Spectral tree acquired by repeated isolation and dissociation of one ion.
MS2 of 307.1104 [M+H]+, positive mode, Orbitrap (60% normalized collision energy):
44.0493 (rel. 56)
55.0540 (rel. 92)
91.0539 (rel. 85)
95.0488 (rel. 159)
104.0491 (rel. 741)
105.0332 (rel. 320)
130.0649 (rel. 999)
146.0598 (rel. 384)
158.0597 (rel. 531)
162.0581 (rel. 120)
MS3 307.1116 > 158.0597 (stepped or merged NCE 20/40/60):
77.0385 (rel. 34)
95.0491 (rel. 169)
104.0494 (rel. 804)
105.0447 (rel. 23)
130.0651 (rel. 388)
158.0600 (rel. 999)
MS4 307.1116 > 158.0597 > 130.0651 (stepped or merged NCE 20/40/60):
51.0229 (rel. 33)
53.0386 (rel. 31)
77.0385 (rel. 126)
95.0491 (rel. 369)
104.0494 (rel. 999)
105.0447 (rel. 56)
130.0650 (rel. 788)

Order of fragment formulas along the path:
C15H19N2O3S+ -(C5H11NO2S)-> C10H8NO+ -(CO)-> C9H8N+
So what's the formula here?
C15H18N2O3S
Structure, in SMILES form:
CN(Cc1cnc(-c2ccccc2)o1)C1CCS(=O)(=O)C1
